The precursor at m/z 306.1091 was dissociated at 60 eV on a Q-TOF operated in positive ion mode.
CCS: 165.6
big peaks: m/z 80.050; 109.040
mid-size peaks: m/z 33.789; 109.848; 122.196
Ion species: [M+H]+
What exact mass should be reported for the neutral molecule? 305.1012
Formulas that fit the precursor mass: C9H18F3N3O3S (-0.9 ppm), C13H21FNO2PS (+1.2 ppm), C10H11F4N7 (+2.0 ppm), C14H15N3O5 (+2.1 ppm), C9H16ClN7O3 (+4.9 ppm); 44 CHNOPSFCl formulas within 10 ppm
Elemental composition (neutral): C14H15N3O5
Elemental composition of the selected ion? C14H16N3O5+
Structure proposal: O=C(O)C1CCCN1C(=O)CCc1nc(-c2ccoc2)no1
